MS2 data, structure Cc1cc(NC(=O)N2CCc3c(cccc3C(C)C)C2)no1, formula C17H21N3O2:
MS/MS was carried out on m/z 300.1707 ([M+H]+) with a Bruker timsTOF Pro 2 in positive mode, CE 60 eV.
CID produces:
ProductMz,Height
77.0385,80
79.0539,77
91.0546,403
103.0544,76
105.0704,541
115.0549,387
117.0702,276
119.0859,270
125.0352,50
127.0544,59
128.0624,216
129.0703,1000
131.0859,294
141.0701,50
142.0763,162
143.0853,122
144.0938,269
159.1174,48
160.1125,180
Collision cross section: 176.8
